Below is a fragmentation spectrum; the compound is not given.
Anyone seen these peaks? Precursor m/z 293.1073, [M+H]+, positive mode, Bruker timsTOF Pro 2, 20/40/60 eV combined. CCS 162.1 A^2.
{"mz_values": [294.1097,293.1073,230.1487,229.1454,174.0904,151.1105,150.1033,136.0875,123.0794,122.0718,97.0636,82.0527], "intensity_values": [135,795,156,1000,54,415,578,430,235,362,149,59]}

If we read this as [M+H]+, the neutral should be 293.1073 - 1.0073 = 292.1000 Da.
39 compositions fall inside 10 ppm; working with C13H16N4O2S (+2.1 ppm; RDBE 8).
MS2 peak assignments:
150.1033 C8H12N3+, loss of C5H5NO2S
136.0875 C7H10N3+, loss of C6H7NO2S
122.0718 C6H8N3+, loss of C7H9NO2S
Answer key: 2-({5H,6H,7H,8H,9H-[1,2,4]triazolo[4,3-a]azepin-3-yl}methanesulfonyl)pyridine (C13H16N4O2S); SMILES O=S(=O)(Cc1nnc2n1CCCCC2)c1ccccn1
